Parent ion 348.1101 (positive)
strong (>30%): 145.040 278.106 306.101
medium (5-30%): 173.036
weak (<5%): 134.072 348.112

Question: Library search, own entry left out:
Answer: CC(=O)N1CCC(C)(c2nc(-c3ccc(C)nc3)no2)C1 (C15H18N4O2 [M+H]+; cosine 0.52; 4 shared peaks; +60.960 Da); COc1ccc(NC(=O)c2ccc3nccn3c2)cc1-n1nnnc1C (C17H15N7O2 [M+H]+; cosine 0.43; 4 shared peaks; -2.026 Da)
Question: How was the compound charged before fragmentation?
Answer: [M+H]+
Question: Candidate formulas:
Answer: C12H27Cl2N3S2 (+1.4 ppm), C18H13N5O3 (+2.8 ppm), C12H15F2N5O5 (-3.7 ppm), C12H20F3NO5S (+4.0 ppm); 39 CHNOPSFCl formulas within 5 ppm
Question: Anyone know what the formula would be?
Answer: C18H13N5O3
Question: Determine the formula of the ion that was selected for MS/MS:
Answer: C18H14N5O3+
Question: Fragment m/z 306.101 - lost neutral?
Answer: C2H2O
Question: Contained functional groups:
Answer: amide, benzene ring
Question: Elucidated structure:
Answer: Cc1nc(-c2cccc(NC(=O)c3ccc(-c4ncon4)cc3)c2)no1
Question: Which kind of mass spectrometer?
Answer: Orbitrap ID-X
Question: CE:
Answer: 20% (normalized)
